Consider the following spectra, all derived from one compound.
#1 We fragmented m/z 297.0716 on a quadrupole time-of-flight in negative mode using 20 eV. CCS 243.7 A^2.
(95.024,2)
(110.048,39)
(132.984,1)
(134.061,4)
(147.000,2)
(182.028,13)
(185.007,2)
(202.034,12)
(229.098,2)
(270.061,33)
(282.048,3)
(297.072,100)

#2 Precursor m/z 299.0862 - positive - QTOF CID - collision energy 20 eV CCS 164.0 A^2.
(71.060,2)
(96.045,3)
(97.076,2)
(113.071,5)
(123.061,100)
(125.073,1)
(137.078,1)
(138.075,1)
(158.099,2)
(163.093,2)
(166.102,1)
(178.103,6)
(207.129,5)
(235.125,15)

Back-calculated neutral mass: 298.0789 from 297.0716 as [M-H]-, 298.0789 from 299.0862 as [M+H]+.
- What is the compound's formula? C13H15FN2O3S
- Major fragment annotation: from the [M-H]- precursor, 202.034 C8H9FNO2S-; 182.028 C8H8NO2S-; 110.048 C5H6N2O-
- Output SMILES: Cc1ccc(CS(=O)(=O)Nc2onc(C)c2C)c(F)c1
